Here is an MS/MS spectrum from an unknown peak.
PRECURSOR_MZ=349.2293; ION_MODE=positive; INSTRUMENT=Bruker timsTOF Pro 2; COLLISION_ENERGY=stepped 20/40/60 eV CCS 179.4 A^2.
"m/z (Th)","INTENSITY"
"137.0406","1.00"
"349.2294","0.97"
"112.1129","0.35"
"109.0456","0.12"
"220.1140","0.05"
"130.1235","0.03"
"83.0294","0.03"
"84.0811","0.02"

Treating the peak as [M+H]+ leaves a neutral of 349.2293 - 1.0073 = 348.2220 Da.
Candidates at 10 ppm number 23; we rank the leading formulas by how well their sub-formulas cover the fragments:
C20H29FN2O2 +2.1 ppm, 97%
C15H30ClFN6 +4.5 ppm, 87%
C13H26F2N8O +6.5 ppm, 38%
Unlike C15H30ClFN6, C20H29FN2O2 can explain m/z 130.1235, namely as C7H16NO+.
Formula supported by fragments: C20H29FN2O2, +2.1 ppm, RDBE 7.
So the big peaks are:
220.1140 C13H15FNO+, loss of C7H15NO
137.0406 C8H6FO+, loss of C12H24N2O
130.1235 C7H16NO+, loss of C13H14FNO
112.1129 C7H14N+, loss of C13H16FNO2
109.0456 C7H6F+, loss of C13H24N2O2; fluorobenzyl
Give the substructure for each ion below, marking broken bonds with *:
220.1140 *C1CCN(C(=O)c2ccc(C)cc2F)CC1
137.0406 *C(=O)c1ccc(C)cc1F
130.1235 *OCCN1CCCCC1
112.1129 *CCN1CCCCC1
Our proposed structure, c1c(C)ccc(C(=O)N2CCC(OCCN3CCCCC3)CC2)c1F, matches the formula C20H29FN2O2.
